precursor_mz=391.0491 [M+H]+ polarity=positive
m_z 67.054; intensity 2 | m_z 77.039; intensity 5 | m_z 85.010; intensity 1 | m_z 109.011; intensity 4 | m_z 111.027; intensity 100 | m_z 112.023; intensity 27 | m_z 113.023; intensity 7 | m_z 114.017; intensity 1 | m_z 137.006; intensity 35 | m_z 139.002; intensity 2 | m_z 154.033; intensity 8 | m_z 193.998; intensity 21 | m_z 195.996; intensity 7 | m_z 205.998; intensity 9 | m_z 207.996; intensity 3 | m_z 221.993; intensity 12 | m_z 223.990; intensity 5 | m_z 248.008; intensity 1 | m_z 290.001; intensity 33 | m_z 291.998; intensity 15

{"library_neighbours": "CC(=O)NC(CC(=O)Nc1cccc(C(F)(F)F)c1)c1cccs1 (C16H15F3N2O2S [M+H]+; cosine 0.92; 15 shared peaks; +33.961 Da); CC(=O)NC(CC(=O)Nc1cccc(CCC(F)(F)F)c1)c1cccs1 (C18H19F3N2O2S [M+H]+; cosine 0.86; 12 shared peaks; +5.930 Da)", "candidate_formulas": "C16H14ClF3N2O2S (+0.4 ppm), C11H14N6O6S2 (+0.5 ppm), C12H17Cl2F5O4 (-1.5 ppm); 231 CHNOPSFCl formulas within 10 ppm", "formula": "C16H14ClF3N2O2S", "fragments": "221.993 C8H4ClF3NO+; 205.998 C8H4ClF3N+; 193.998 C7H4ClF3N+; 154.033 C7H8NOS+; 137.006 C7H5OS+; 111.027 C6H7S+; 109.011 C6H5S+; 77.039 C6H5+", "smiles": "CC(=O)NC(CC(=O)Nc1ccc(Cl)c(C(F)(F)F)c1)c1cccs1", "instrument": "Bruker timsTOF Pro 2", "collision_energy": "40 eV", "ccs": "191.0"}
